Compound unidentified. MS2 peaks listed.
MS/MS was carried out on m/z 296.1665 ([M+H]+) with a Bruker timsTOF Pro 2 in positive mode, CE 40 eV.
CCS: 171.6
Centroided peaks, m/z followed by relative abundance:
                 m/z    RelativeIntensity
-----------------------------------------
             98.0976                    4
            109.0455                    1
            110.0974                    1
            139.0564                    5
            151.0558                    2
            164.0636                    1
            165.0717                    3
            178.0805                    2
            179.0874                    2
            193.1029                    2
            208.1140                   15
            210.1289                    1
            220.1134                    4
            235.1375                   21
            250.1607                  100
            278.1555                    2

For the [M+H]+ case the neutral comes to 296.1665 - 1.0073 = 295.1592 Da.
Taking C16H22FNO3 from the 18 candidates at 10 ppm (+2.9 ppm error, RDBE 6).
Subformula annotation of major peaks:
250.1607 C15H21FNO+, loss of CH2O2
235.1375 C14H18FNO+, loss of C2H5O2
220.1134 C13H15FNO+, loss of C3H8O2
208.1140 C12H15FNO+, loss of C4H8O2
139.0564 C8H8FO+, loss of C8H15NO2
This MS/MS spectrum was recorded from COc1cccc(C2CCN(C(=O)C(C)(C)O)CC2)c1F, which has the formula C16H22FNO3.
